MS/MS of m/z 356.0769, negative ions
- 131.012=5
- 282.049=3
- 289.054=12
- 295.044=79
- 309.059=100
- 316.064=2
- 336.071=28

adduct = [M-H]-
neutral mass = 357.0837
formula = C17H10F3N5O
fragments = 336.071 C17H8F2N5O-, 309.059 C16H7F2N4O-, 295.044 C15H5F2N4O-, 289.054 C16H6FN4O-, 131.012 C6H2F3-
smiles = Cc1nc(NC(=O)c2c(F)cc(F)cc2F)n(-c2ccc(C#N)cc2)n1
name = N-[1-(4-cyanophenyl)-3-methyl-1H-1,2,4-triazol-5-yl]-2,4,6-trifluorobenzamide
instrument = Bruker timsTOF Pro 2
collision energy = 20 eV
ccs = 177.8
